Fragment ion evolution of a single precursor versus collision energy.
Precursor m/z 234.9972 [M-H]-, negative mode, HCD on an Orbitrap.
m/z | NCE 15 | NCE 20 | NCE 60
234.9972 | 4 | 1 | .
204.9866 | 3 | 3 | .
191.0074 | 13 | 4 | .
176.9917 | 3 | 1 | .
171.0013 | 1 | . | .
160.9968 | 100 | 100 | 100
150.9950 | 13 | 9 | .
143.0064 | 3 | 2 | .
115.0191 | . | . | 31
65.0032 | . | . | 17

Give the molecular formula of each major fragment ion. 191.0074 C8H6ClF2O-; 160.9968 C7H4ClF2-; 150.9950 C8H4ClO-
From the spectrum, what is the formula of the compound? C9H7ClF2O3
Inferred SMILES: COc1ccc(Cl)cc1C(F)(F)C(=O)O
